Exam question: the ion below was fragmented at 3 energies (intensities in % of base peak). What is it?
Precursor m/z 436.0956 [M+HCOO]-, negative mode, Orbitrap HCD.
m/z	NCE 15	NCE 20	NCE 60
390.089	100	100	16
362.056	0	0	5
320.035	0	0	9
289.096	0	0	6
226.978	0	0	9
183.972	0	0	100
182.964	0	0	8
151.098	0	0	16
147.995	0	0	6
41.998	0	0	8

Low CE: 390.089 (C18H18Cl2N5O-) most intense. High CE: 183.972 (C8H4Cl2N-) most intense.
Suggest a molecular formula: C18H19Cl2N5O. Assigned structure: CCn1cnnc1C1CCN(C(=O)c2cc3c(Cl)c(Cl)ccc3[nH]2)CC1.
